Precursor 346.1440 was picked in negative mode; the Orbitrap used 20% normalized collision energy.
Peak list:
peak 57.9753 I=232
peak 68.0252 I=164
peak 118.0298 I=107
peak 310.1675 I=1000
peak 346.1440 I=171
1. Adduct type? [M+Cl]-
2. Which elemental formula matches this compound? C17H21N5O
3. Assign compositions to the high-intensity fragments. 310.1675 C17H20N5O-; 68.0252 C2H2N3-
4. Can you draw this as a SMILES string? C(C(NC(=O)Cn1ccc2ccccc21)C(C)C)n1ccnn1
